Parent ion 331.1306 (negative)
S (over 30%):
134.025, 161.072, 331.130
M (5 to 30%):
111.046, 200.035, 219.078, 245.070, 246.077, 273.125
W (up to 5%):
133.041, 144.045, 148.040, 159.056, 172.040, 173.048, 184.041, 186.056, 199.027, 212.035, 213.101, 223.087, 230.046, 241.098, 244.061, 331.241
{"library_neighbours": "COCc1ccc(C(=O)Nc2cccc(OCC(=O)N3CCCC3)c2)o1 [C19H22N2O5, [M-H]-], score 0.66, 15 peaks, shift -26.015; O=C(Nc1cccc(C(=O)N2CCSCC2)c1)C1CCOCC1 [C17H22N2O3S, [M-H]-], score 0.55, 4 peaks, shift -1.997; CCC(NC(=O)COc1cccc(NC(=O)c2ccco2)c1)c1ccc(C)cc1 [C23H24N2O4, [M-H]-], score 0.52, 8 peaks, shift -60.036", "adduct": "[M-H]-", "candidate_formulas": "C17H20N2O5 (+2.0 ppm), C15H22F2N2O2S (+2.6 ppm), C16H25ClO5 (-3.5 ppm), C13H26ClFO6 (-7.0 ppm); 60 CHNOPSFCl formulas within 10 ppm", "formula": "C17H20N2O5", "smiles": "CCNC(=O)COc1cccc(NC(=O)c2ccc(COC)o2)c1", "name": "N-{3-[(ethylcarbamoyl)methoxy]phenyl}-5-(methoxymethyl)furan-2-carboxamide", "instrument": "Bruker timsTOF Pro 2", "collision_energy": "stepped 20/40/60 eV", "ccs": "184.0"}
